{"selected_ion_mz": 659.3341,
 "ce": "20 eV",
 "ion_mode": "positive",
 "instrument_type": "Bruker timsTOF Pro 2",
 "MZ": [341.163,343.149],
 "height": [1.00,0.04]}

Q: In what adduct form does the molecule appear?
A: [2M+Na]+
Q: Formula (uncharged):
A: C13H26N4O3S
Q: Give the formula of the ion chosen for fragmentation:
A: C26H52N8NaO6S2+
